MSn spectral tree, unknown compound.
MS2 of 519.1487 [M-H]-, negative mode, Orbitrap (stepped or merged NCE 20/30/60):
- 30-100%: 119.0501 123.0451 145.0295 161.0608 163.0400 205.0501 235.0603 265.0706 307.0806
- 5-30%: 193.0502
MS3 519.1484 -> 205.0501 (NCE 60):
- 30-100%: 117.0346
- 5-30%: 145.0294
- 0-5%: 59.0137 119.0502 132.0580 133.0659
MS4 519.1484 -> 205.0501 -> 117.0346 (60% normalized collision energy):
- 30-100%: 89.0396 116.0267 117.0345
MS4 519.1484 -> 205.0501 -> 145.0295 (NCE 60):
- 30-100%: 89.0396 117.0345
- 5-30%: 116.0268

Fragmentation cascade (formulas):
C25H27O12- -(C14H18O8)-> C11H9O4- -(C3H4O3)-> C8H5O-
C25H27O12- -(C14H18O8)-> C11H9O4- -(C2H4O2)-> C9H5O2-
{"formula": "C25H28O12", "class": "Hydroxycinnamic acids and derivatives", "smiles": "C=C1C(O)CC2C(C(=O)O)=COC(OC3OC(COC(=O)C=Cc4ccc(O)cc4)C(O)C(O)C3O)C12"}
